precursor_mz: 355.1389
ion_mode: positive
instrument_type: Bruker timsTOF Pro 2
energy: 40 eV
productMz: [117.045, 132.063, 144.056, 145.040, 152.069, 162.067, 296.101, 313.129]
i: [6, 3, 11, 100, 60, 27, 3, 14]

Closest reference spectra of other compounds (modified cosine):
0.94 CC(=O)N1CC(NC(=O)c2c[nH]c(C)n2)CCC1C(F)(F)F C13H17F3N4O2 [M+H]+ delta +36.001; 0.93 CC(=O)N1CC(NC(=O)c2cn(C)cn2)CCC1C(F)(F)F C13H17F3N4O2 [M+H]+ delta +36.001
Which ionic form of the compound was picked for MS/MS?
[M+H]+
Formula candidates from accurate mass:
C15H22ClF3N2O2 (-1.6 ppm), C16H17F3N4O2 (+3.6 ppm), C18H23FO4S (+4.3 ppm), C14H25F2N2O2PS (-7.4 ppm), C16H29Cl2O2P (+9.6 ppm); 80 CHNOPSFCl formulas within 10 ppm
Molecular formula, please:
C16H17F3N4O2
Which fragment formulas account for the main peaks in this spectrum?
313.129 C14H16F3N4O+, 152.069 C6H9F3N+
Inferred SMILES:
N1(C(C)=O)CC(NC(=O)c2cn3ccccc3n2)CCC1C(F)(F)F
